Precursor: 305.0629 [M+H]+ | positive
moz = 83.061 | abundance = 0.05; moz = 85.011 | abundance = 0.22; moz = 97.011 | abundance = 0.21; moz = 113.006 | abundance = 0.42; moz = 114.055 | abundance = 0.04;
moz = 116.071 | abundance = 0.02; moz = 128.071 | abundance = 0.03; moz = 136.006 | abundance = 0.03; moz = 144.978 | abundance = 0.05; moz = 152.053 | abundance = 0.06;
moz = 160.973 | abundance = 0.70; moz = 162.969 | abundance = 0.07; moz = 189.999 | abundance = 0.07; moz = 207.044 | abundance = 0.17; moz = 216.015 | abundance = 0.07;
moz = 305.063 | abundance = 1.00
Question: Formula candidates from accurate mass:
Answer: C11H16N2O4S2 (+1.6 ppm), C11H20Cl2FO2P (-1.9 ppm), C13H15Cl2FN2O (+3.5 ppm), C16H11ClF2N2 (-7.4 ppm); 71 CHNOPSFCl formulas within 10 ppm
Question: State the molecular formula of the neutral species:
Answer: C11H16N2O4S2
Question: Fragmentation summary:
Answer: 216.015 C8H10NO2S2+, 207.044 C6H11N2O4S+, 160.973 C5H5O2S2+, 97.011 C5H5S+, 85.011 C4H5S+
Question: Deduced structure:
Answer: COCC(=O)NC1CN(S(=O)(=O)c2ccc(C)s2)C1
Question: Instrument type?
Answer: Bruker timsTOF Pro 2
Question: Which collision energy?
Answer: 20/40/60 eV combined
Question: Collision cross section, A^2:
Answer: 162.4
